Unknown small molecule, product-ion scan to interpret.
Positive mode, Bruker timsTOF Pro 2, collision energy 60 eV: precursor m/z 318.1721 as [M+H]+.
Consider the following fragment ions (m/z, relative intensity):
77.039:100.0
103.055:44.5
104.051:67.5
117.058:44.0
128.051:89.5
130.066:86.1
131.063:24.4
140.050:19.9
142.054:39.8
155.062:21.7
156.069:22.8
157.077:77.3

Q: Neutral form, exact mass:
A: 317.1640
Q: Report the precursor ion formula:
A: C19H20N5+
Q: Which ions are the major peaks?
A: 157.077 C10H9N2+; 156.069 C10H8N2+; 142.054 C9H6N2+; 130.066 C9H8N+; 128.051 C9H6N+; 117.058 C8H7N+; 104.051 C7H6N+; 77.039 C6H5+
Q: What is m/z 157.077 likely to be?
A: C10H9N2+
Q: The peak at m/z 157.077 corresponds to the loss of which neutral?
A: C9H11N3
Q: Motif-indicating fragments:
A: 77.039 = phenyl
Q: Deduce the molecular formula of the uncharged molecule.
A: C19H19N5
Q: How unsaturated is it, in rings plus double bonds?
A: 13
Q: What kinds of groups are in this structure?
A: aniline nitrogen, nitrile, benzene ring, pyridine, pyrazole
Q: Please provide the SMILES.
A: Cc1cc(C)c(C#N)c(N(C)Cc2cnn(-c3ccccc3)c2)n1
